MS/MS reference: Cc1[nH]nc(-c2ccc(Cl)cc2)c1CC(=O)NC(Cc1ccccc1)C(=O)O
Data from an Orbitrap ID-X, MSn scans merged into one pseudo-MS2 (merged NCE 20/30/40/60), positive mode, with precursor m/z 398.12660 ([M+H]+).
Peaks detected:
strong (>30%): 103.05411 115.05415 120.08067 164.02603 169.07594 205.05266 233.04742
medium (5-30%): 51.02289 77.03846 91.05412 95.04904 102.04632 128.04938 129.04465 137.01519 170.08377
